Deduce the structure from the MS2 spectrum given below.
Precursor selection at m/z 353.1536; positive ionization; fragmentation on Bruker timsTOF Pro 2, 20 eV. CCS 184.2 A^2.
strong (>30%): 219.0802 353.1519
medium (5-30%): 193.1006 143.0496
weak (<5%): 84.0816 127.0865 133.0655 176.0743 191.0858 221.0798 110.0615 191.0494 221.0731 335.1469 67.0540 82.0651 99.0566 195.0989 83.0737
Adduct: [M+H]+
Fragments: 193.1006 C7H17N2O2S+, 143.0496 C10H7O+, 84.0816 C5H10N+
Diagnostic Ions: 84.0816 = tetrahydropyridinium (piperidine type)
Formula: C17H24N2O4S
Rdbe: 7
Smiles: CCS(=O)(=O)NC1CCN(C(=O)C2(O)Cc3ccccc3C2)CC1
